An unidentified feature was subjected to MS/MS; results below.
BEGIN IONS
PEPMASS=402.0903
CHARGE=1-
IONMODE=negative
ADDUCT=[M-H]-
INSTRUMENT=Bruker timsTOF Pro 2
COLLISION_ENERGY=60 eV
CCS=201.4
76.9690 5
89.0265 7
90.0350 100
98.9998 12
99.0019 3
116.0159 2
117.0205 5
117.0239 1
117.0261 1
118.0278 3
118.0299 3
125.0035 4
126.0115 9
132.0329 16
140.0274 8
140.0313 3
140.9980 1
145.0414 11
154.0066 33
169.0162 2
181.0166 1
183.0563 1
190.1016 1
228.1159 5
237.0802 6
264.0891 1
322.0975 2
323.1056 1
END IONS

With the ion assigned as [M-H]-, the free molecule has mass 402.0903 + 1.0073 = 403.0976.
Formula: C16H22ClN3O5S, +1.8 ppm, RDBE 7 (one of 186 candidates at 10 ppm).
Taking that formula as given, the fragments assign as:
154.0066 C7H5ClNO-, loss of C9H16N2O4S
145.0414 C8H5N2O-, loss of C8H16ClNO4S
140.0274 C7H7ClN-, loss of C9H14N2O5S
126.0115 C6H5ClN-, loss of C10H16N2O5S
90.0350 C6H4N-, loss of C10H17ClN2O5S
76.9690 CHO2S-, loss of C15H20ClN3O3
Fragments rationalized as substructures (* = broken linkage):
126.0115 *Nc1cc(*)ccc1Cl
76.9690 *S(C)(=O)=O
Conclusion: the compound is COC(=O)N1CCC(CNC(=O)c2ccc(Cl)c(NS(C)(=O)=O)c2)CC1, formula C16H22ClN3O5S.
